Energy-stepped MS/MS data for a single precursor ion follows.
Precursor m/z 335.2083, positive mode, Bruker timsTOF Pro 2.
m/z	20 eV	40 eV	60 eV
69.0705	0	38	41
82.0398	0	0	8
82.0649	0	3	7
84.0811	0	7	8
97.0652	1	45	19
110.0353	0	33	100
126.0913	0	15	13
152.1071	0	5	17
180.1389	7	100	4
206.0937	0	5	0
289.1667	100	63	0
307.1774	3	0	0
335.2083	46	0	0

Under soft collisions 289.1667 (C15H21N4O2+) leads; under hard collisions 110.0353 (C4H4N3O+) leads.
Which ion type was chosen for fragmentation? [M+H]+
Major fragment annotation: 289.1667 C15H21N4O2+; 180.1389 C11H18NO+; 152.1071 C9H14NO+; 126.0913 C7H12NO+; 110.0353 C4H4N3O+; 97.0652 C6H9O+; 69.0705 C5H9+
Which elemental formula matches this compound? C17H26N4O3
Annotated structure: CCOC(=O)c1ncn(C2CCN(C(=O)C3(C)CCC3)CC2)c1N
